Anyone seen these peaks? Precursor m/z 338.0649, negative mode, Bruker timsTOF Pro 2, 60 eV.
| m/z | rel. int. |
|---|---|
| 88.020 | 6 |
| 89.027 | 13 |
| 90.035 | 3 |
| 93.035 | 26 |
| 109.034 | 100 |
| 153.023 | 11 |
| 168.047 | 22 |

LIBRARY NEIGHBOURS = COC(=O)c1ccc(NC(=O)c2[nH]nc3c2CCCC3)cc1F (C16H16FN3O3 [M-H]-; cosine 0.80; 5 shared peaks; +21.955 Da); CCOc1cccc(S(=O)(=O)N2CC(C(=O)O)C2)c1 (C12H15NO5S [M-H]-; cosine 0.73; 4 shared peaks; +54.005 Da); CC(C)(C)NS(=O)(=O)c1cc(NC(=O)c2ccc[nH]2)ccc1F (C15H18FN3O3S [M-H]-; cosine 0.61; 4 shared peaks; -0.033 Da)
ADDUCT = [M-H]-
NEUTRAL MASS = 339.0718
CANDIDATE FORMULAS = C16H12F3NO4 (+1.0 ppm), C10H13F3N5O3P (+4.0 ppm), C14H17F4NS2 (-4.9 ppm), C16H18ClNO3S (+7.6 ppm); 91 CHNOPSFCl formulas within 10 ppm
FORMULA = C16H12F3NO4
FRAGMENTS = 168.047 C8H7FNO2-, 153.023 C7H4FNO2-, 109.034 C6H4FN-, 93.035 C6H5O-, 89.027 C6H3N-, 88.020 C6H2N-
NAME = methyl 5-[2-(difluoromethoxy)benzamido]-2-fluorobenzoate
SMILES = COC(=O)c1cc(NC(=O)c2ccccc2OC(F)F)ccc1F
